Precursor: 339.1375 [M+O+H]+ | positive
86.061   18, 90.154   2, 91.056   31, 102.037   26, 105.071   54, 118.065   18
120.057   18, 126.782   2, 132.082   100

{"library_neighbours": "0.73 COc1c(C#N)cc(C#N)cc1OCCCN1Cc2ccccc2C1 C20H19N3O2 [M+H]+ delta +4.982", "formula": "C16H22N2O3S", "precursor_ion": "C16H23N2O4S+", "name": "(ethylcarbamoyl)methyl 2-phenyl-2-(thiomorpholin-4-yl)acetate", "smiles": "CCNC(=O)COC(=O)C(c1ccccc1)N1CCSCC1", "instrument": "Bruker timsTOF Pro 2", "collision_energy": "60 eV", "ccs": "178.5"}
